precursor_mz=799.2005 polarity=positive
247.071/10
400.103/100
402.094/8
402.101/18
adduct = [2M+H]+
formula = C18H17ClF3N3O2
precursor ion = C36H35Cl2F6N6O4+
fragments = 400.103 C18H18ClF3N3O2+
instrument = Bruker timsTOF Pro 2
collision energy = 20 eV
ccs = 272.1
